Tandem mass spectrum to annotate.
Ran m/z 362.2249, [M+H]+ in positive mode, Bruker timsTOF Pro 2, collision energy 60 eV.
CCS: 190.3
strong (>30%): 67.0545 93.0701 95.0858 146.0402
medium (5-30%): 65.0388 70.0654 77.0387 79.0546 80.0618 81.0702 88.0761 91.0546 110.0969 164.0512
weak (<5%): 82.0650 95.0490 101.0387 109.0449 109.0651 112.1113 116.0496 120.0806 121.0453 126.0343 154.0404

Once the [M+H]+ adduct is accounted for, M = 362.2249 - 1.0073 = 361.2176 Da.
28 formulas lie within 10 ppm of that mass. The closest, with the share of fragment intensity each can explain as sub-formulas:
C20H28FN3O2 +3.0 ppm, 100%
C23H27N3O +6.1 ppm, 86%
C18H36NO2PS -7.8 ppm, 96%
C15H31N5O3S +7.9 ppm, 95%
C25H28FN -8.2 ppm, 95%
Peak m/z 121.0453 is consistent with C8H6F+, a subformula of C20H28FN3O2 but not of C18H36NO2PS.
Best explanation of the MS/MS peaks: C20H28FN3O2 (+3.0 ppm, RDBE 8).
With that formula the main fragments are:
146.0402 C9H5FN+, loss of C11H24N2O2
95.0858 C7H11+, loss of C13H18FN3O2
93.0701 C7H9+, loss of C13H20FN3O2
81.0702 C6H9+, loss of C14H20FN3O2
67.0545 C5H7+, loss of C15H22FN3O2
Observed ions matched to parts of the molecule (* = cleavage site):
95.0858 *CCC(C*)C1CC1
93.0701 *CCC(C*)C1CC1
Annotation: O=C(NCC(c1ccccc1F)N1CCOCC1)N1CCC(C2CC2)C1, C20H28FN3O2
